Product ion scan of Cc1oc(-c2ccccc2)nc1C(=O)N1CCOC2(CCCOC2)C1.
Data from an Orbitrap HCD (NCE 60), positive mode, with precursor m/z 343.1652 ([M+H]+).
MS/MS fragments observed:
97.064 999 C6H9O+
116.049 974 C8H6N+
204.065 677 C11H10NO3+
144.044 284 C9H6NO+
79.054 281 C6H7+
69.069 265 C5H9+
43.018 228 C2H3O+
176.070 210
228.058 130
185.071 85 C11H9N2O+
41.038 58 C3H5+
67.054 57 C5H7+
158.059 51 C10H8NO+
210.047 41
95.049 35 C6H7O+
55.018 34 C3H3O+
